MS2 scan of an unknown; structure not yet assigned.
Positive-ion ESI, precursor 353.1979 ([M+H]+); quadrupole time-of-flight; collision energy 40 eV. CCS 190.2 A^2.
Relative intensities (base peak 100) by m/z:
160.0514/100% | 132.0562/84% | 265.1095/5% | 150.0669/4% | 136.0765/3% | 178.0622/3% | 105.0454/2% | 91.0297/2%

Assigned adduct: [M+H]+. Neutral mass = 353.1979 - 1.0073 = 352.1906 Da.
Formula: C20H24N4O2, +2.0 ppm, RDBE 11 (one of 40 candidates at 10 ppm).
Annotated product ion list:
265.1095 C15H13N4O+, loss of C5H12O
160.0514 C8H6N3O+, loss of C12H19NO
136.0765 C8H10NO+, loss of C12H15N3O
132.0562 C7H6N3+, loss of C13H19NO2
Suggested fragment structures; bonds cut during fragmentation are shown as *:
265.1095 *CN(C(=O)c1ccnc2c1ncn2C)c1ccc(*)cc1
160.0514 *C(=O)c1ccnc2c1ncn2C
136.0765 *CN(*)c1ccc(OC)cc1
132.0562 *c1ccnc2c1ncn2C
Result: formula C20H24N4O2, SMILES c1(N(CCC(C)C)C(=O)c2ccnc3c2ncn3C)ccc(OC)cc1
